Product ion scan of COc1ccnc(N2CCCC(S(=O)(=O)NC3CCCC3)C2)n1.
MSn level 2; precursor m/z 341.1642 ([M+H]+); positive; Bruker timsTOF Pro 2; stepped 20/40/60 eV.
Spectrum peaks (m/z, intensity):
95.061 Th / 0.04, 108.046 Th / 0.02, 109.040 Th / 0.17, 123.092 Th / 0.02, 138.067 Th / 0.18, 150.068 Th / 0.06, 164.083 Th / 0.36, 178.098 Th / 0.04, 192.114 Th / 0.92, 256.076 Th / 0.17, 341.166 Th / 1.00
Ion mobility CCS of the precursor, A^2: 176.4
